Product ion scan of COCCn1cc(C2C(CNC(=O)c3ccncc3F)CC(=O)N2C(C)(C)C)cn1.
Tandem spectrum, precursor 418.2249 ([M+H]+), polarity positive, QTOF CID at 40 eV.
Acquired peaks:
Large (30-100%) at m/z 222.1240.
Medium (5-30%) at m/z 127.0870 145.0765 161.0706 164.0818 165.1024 177.1022 190.0982 205.0976 210.1240 317.1406.
Small (0-5%) at m/z 96.0447 141.0458 147.0558 147.0921 173.0711 179.1188 193.0976 278.1862.
CCS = 206.3
